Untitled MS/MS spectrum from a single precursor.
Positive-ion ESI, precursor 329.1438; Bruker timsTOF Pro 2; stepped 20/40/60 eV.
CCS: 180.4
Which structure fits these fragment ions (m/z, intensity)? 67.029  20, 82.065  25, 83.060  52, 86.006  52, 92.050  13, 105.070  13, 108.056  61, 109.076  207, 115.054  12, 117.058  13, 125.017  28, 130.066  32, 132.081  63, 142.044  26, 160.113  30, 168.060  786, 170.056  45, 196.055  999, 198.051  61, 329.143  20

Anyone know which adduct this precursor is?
[M+H]+
Formula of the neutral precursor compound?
C17H20N4OS
Give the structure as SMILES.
C1Cc2ccccc2CN1C(=O)C(C)Sc1nc(C)cc(N)n1
